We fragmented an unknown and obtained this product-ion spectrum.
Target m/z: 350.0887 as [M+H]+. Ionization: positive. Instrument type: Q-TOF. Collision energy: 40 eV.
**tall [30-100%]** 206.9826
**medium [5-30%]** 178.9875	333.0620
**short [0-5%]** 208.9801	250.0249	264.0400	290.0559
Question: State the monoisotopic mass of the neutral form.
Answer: 349.0805
Question: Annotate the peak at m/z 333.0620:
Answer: C14H13ClF3N2O2+
Question: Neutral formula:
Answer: C14H15ClF3N3O2
Question: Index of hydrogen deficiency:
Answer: 7
Question: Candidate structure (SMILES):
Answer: NC(=O)N1CCCN(C(=O)c2cc(Cl)cc(C(F)(F)F)c2)CC1
